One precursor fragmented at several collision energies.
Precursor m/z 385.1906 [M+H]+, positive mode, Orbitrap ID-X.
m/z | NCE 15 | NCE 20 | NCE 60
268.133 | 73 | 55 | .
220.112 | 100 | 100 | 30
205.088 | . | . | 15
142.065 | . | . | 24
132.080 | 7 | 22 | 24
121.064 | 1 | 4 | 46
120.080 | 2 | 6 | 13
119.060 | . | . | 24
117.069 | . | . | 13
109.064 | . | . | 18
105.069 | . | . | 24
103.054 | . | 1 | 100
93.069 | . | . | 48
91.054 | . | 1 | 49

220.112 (C16H14N+) is most intense at low collision energy but is overtaken by 103.054 (C8H7+) at high collision energy.
1. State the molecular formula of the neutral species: C25H24N2O2
2. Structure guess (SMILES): c1cc(C)ccc1OCC(=O)NCC(c1ccccc1)c1c[nH]c2ccccc12
3. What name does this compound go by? N-[2-(1H-indol-3-yl)-2-phenylethyl]-2-(4-methylphenoxy)acetamide
